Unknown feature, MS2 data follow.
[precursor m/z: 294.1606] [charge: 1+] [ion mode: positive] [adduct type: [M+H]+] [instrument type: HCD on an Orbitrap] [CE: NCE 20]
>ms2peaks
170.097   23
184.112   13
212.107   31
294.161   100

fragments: 212.107 C14H14NO+; 184.112 C13H14N+; 170.097 C12H12N+
formula: C18H19N3O
rdbe: 11
name: ondansetron
smiles: Cc1nccn1CC1CCc2c(c3ccccc3n2C)C1=O
